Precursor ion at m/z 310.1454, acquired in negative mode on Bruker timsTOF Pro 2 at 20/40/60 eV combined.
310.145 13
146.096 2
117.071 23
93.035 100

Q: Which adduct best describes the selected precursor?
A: [M-H]-
Q: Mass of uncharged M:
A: 311.1521
Q: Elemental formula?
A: C19H21NO3
Q: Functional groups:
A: carboxylic acid, tertiary amine, benzene ring, pyrrolidine
Q: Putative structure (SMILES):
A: O=C(O)c1ccccc1OCCN1CCC(c2ccccc2)C1
